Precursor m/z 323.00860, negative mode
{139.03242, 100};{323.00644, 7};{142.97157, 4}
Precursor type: [M-H]-. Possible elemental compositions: C14H13ClN2OS2 (+0.3 ppm), C10H3F3N8S (+1.6 ppm), C10H16Cl2F2O3S (-2.0 ppm); 54 CHNOPSFCl formulas within 5 ppm. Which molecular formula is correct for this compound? C14H13ClN2OS2. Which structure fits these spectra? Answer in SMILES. c1(SCC(=O)Nc2nc3c(s2)CCC3)ccc(Cl)cc1. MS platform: Orbitrap ID-X. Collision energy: NCE 20.
